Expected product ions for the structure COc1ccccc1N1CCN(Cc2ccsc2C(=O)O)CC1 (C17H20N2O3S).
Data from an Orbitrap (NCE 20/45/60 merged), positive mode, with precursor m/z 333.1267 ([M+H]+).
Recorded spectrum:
+++ (> 30 %): 150.0913 [C9H12NO+], 333.1265 [C17H21N2O3S+]. ++ (5–30 %): 85.0104 [C4H5S+], 134.0600 [C8H8NO+], 135.0678 [C8H9NO+], 141.0005 [C6H5O2S+], 192.1256 [C11H16N2O+]. + (≤ 5 %): 190.1100 [C11H14N2O+].
